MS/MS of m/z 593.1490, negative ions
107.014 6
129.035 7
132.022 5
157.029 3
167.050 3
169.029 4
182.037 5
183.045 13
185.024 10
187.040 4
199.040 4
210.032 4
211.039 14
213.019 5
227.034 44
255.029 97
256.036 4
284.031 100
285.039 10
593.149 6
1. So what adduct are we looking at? [M-H]-
2. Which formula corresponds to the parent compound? C27H30O15
3. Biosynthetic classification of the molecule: Shikimates and Phenylpropanoids / Flavonoids / Flavonols
4. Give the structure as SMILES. CC1OC(OC2C(Oc3cc(O)c4c(=O)c(O)c(-c5ccc(O)cc5)oc4c3)OC(CO)C(O)C2O)C(O)C(O)C1O
5. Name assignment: kaempferol-7-O-hexosyl(1-2)deoxyhexoside
6. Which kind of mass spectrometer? Orbitrap ID-X, MSn scans merged into one pseudo-MS2
7. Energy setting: stepped or merged NCE 20/40/45/60
